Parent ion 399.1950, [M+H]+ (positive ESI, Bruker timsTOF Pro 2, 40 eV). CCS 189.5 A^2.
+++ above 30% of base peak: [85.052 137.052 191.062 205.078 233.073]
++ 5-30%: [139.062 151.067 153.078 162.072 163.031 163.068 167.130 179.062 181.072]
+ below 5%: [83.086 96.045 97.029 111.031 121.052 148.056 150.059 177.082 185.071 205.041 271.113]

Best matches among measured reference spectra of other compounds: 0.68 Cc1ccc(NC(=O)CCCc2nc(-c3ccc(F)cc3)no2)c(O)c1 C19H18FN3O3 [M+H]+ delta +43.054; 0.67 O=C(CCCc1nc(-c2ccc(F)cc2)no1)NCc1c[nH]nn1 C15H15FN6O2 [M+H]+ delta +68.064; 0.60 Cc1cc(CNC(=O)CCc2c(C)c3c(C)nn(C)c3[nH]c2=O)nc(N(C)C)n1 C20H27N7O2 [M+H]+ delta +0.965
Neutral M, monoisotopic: 398.1867
Which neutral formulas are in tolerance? C20H23FN6O2 (+2.7 ppm), C20H32ClN2O2P (-3.2 ppm), C16H28F6O4 (-3.7 ppm), C16H32Cl2N4O3 (+6.5 ppm); 93 CHNOPSFCl formulas within 10 ppm
Give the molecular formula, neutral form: C20H23FN6O2
What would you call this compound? N-(1-cyclohexyl-1H-1,2,4-triazol-3-yl)-4-[3-(4-fluorophenyl)-1,2,4-oxadiazol-5-yl]butanamide
Molecular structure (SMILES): O=C(CCCc1nc(-c2ccc(F)cc2)no1)Nc1ncn(C2CCCCC2)n1
